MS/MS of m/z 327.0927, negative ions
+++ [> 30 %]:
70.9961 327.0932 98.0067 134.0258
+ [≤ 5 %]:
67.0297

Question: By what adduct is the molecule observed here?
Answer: [M-H]-
Question: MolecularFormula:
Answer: C16H16N4O2S
Question: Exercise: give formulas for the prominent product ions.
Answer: 134.0258 C7H4NO2-, 98.0067 C4H4NS-
Question: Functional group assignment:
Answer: amide, benzene ring, imidazole, thiazole
Question: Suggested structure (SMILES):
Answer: Cc1ncsc1C(=O)Nc1cccc(OCCn2ccnc2)c1
Question: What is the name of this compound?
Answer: N-{3-[2-(1H-imidazol-1-yl)ethoxy]phenyl}-4-methyl-1,3-thiazole-5-carboxamide
Question: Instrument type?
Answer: Bruker timsTOF Pro 2
Question: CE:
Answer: 20/40/60 eV combined
Question: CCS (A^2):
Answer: 179.5
